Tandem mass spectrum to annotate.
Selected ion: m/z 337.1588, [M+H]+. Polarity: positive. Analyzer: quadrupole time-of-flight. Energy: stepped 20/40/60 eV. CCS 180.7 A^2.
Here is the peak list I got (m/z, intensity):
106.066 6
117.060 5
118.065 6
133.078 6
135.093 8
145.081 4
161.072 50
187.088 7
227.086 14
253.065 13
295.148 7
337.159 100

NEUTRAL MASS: 336.1508
PRECURSOR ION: C17H25N2O3S+
FRAGMENTS: 253.065 C11H13N2O3S+, 227.086 C10H15N2O2S+, 187.088 C11H11N2O+, 161.072 C9H9N2O+, 135.093 C8H11N2+
FORMULA: C17H24N2O3S
RDBE: 7
GROUPS: amide; aniline nitrogen; sulfonamide; benzene ring
SMILES: CC(C)=C(C)CC(=O)Nc1ccc(C)c(N2CCCS2(=O)=O)c1
